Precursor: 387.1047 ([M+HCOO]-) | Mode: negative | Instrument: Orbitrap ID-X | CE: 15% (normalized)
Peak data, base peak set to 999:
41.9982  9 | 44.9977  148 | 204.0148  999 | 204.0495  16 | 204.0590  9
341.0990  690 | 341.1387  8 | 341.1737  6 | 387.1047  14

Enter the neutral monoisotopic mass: 342.1072
Which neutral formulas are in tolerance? C18H18F4S (-0.1 ppm), C15H22N2O3S2 (-2.0 ppm), C11H19FN2O9 (-2.8 ppm); 42 CHNOPSFCl formulas within 5 ppm
Formula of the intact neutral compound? C15H22N2O3S2
Formula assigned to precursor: C16H23N2O5S2-
What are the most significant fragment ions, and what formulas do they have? 341.0990 C15H21N2O3S2-
Inferred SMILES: C1SCCSCC1(O)CNC(=O)Nc1ccccc1OCC
